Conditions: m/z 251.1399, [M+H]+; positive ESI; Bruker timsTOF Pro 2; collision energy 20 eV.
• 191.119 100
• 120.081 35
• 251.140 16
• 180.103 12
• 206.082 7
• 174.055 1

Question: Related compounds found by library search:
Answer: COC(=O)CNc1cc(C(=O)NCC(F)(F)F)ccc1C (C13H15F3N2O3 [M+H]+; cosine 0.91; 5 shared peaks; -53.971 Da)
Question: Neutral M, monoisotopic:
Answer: 250.1317
Question: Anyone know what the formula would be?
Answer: C13H18N2O3
Question: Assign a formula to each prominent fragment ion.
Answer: 206.082 C11H12NO3+; 191.119 C11H15N2O+; 180.103 C10H14NO2+; 120.081 C8H10N+
Question: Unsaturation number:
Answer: 6
Question: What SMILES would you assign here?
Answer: CCNC(=O)c1ccc(C)c(NCC(=O)OC)c1
